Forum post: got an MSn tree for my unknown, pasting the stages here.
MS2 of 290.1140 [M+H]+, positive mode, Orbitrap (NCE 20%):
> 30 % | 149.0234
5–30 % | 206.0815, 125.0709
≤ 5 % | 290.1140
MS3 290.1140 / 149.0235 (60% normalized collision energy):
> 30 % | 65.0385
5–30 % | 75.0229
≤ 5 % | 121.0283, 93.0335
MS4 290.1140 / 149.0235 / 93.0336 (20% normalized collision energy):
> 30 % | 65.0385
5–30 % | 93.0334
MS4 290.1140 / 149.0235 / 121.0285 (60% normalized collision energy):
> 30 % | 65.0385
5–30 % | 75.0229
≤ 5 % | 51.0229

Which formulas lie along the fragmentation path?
C14H16N3O4+, minus C6H11N3O gives C8H5O3+, minus C2O2 gives C6H5O+
C14H16N3O4+, minus C6H11N3O gives C8H5O3+, minus CO gives C7H5O2+
FORMULA: C14H15N3O4
SMILES: CCC(NC(=O)c1cccc(C(=O)O)c1)c1noc(C)n1
NAME: 3-{[1-(5-methyl-1,2,4-oxadiazol-3-yl)propyl]carbamoyl}benzoic acid
